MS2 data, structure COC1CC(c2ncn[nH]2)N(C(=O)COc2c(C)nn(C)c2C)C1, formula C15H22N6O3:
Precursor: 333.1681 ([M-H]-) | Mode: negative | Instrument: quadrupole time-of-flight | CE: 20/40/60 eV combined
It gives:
333.169 100 (C15H21N6O3-)
207.089 52 (C9H11N4O2-)
125.073 29 (C6H9N2O-)
167.094 25 (C7H11N4O-)
133.053 20 (C6H5N4-)
165.079 17 (C7H9N4O-)
110.049 14
134.060 7
135.068 6 (C6H7N4-)
301.142 5 (C14H17N6O2-)
147.068 4 (C7H7N4-)
81.033 4 (C5H5O-)
175.063 4 (C8H7N4O-)
108.057 3 (C5H6N3-)
149.048 3 (C6H5N4O-)
108.020 2 (C4H2N3O-)
